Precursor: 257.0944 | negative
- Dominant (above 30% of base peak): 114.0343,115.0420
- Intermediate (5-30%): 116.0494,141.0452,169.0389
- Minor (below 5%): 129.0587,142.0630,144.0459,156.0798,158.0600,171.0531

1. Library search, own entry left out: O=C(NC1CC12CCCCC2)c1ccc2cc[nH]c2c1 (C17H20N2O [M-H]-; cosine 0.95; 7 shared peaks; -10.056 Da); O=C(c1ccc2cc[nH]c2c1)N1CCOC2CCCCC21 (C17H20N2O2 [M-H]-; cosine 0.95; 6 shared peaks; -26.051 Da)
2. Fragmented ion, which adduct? [M-H]-
3. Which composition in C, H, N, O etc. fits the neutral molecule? C14H14N2O3
4. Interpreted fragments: 144.0459 C9H6NO-; 141.0452 C9H5N2-; 116.0494 C8H6N-; 114.0343 C8H4N-
5. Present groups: carboxylic acid; amide; benzene ring; indole
6. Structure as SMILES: O=C(O)CN(C(=O)c1cccc2[nH]ccc12)C1CC1
7. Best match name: 2-[N-cyclopropyl-1-(1H-indol-4-yl)formamido]acetic acid
8. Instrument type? Bruker timsTOF Pro 2
9. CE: 60 eV
10. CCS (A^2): 154.1
